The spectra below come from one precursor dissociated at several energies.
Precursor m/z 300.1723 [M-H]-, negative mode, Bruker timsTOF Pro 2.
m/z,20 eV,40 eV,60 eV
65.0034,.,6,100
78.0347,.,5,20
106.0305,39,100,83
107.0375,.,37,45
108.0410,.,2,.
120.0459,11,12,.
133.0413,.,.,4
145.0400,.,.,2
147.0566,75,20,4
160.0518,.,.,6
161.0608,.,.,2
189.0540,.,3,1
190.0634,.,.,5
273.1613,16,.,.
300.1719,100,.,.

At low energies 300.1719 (C17H22N3O2-) dominates the spectrum; 65.0034 (C4HO-) does so at high energies.
{"fragments": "273.1613 C16H21N2O2-; 147.0566 C8H7N2O-; 78.0347 C5H4N-; 65.0034 C4HO-", "formula": "C17H23N3O2", "smiles": "Cc1cc(C(=O)NC2CCCCCCC2)c2c(C)noc2n1"}
